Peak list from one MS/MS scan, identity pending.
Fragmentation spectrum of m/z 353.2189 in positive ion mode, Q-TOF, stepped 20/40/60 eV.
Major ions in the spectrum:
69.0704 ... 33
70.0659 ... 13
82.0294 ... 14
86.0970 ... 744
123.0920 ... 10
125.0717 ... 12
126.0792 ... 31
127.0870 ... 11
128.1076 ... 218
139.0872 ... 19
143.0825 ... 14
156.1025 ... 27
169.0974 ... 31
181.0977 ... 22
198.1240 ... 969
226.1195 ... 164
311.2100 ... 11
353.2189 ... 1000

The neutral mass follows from [M+H]+ as 353.2189 - 1.0073 = 352.2116 Da.
Formula: C17H28N4O4, +1.6 ppm, RDBE 6 (one of 31 candidates at 10 ppm).
Fragment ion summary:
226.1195 C10H16N3O3+, loss of C7H13NO
198.1240 C9H16N3O2+, loss of C8H13NO2
169.0974 C8H13N2O2+, loss of C9H16N2O2
128.1076 C7H14NO+, loss of C10H15N3O3
126.0792 C6H10N2O+, loss of C11H19N2O3
86.0970 C5H12N+, loss of C12H17N3O4
69.0704 C5H9+, loss of C12H20N4O4
Fragment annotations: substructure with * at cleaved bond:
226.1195 *C(=O)N1CC(OCc2nnc(C(C)C)o2)C1
198.1240 *N1CC(OCc2nnc(C(C)C)o2)C1
128.1076 *C(NC(C)=O)C(C)(C)C
126.0792 *Cc1nnc(C(C)C)o1
Final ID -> CC(=O)NC(C(=O)N1CC(OCc2nnc(C(C)C)o2)C1)C(C)(C)C | C17H28N4O4
